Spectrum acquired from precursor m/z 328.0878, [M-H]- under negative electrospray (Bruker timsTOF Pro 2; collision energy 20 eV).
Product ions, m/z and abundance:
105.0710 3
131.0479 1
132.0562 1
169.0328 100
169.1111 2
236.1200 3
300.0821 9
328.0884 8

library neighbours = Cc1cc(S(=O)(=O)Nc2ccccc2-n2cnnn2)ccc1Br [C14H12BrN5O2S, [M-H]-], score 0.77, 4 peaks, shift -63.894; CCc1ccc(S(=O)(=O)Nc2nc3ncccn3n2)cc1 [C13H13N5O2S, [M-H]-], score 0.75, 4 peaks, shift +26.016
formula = C15H15N5O2S
groups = aniline nitrogen; sulfonamide; benzene ring
smiles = Cc1ccc(C)c(S(=O)(=O)Nc2ccccc2-n2cnnn2)c1
name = 2,5-dimethyl-N-[2-(1H-1,2,3,4-tetrazol-1-yl)phenyl]benzene-1-sulfonamide
